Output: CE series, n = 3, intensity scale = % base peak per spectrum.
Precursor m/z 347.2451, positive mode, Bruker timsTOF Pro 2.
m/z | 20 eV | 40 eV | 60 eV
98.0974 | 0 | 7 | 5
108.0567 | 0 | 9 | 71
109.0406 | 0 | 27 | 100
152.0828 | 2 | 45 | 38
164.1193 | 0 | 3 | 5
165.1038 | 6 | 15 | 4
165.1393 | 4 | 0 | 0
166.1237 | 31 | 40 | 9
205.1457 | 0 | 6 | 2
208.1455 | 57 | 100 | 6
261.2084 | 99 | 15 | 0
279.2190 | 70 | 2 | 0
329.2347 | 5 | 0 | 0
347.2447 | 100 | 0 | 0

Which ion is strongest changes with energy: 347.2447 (C19H31N4O2+) at the low end, 109.0406 (C5H5N2O+) at the high end.
ADDUCT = [M+H]+
FRAGMENTS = 279.2190 C15H27N4O+, 261.2084 C15H25N4+, 208.1455 C11H18N3O+, 166.1237 C10H16NO+, 165.1038 C9H13N2O+, 152.0828 C7H10N3O+, 109.0406 C5H5N2O+, 108.0567 C5H6N3+
FORMULA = C19H30N4O2
SMILES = CCC(C)n1nc(C(=O)N2CCN(C(=O)C3CC3)CC2(C)C)cc1C
